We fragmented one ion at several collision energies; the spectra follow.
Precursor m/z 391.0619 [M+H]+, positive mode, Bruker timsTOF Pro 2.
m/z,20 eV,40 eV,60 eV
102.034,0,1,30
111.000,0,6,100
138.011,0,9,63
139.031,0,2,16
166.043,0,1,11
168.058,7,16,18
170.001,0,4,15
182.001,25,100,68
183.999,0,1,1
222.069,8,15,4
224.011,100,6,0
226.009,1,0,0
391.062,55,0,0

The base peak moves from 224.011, C10H7ClNO3+, at the lowest energy to 111.000, C6H4Cl+, at the highest.
Q: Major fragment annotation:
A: 224.011 C10H7ClNO3+, 222.069 C12H13ClNO+, 182.001 C8H5ClNO2+, 170.001 C7H5ClNO2+, 168.058 C9H11ClN+, 166.043 C9H9ClN+, 139.031 C8H8Cl+, 138.011 C7H5ClN+
Q: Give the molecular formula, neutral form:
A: C19H16Cl2N2O3
Q: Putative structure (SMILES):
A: c1c(Cl)ccc2c1CN(C(=O)CCn1c(=O)oc3cc(Cl)ccc31)CC2
